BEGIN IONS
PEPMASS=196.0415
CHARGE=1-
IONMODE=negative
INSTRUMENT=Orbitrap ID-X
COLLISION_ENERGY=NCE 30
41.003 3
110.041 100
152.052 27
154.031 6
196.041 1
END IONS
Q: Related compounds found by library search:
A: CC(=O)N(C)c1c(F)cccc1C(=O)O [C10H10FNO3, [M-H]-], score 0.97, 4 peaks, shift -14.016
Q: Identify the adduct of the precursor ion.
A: [M-H]-
Q: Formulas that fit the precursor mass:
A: C9H8FNO3 (-0.2 ppm), C7H10F3NS (+0.9 ppm), C5H7N7S (+2.1 ppm), C4H9ClFN5O (+4.1 ppm); 5 CHNOPSFCl formulas within 5 ppm
Q: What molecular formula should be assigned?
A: C9H8FNO3
Q: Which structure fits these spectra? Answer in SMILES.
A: CC(=O)Nc1cc(F)ccc1C(=O)O
Q: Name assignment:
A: 2-Acetamido-4-fluorobenzoic acid
